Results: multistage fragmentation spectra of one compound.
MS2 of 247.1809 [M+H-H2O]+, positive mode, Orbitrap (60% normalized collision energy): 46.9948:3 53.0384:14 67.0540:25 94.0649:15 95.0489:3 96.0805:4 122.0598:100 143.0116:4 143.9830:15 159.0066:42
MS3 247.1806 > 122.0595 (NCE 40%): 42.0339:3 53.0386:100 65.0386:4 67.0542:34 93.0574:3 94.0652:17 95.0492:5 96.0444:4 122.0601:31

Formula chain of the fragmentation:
C15H23N2O+ -(C8H15N)-> C7H8NO+
{"formula": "C15H24N2O2", "smiles": "Cc1ccc(C(=O)NCC2(O)CCCCCC2)n1C"}
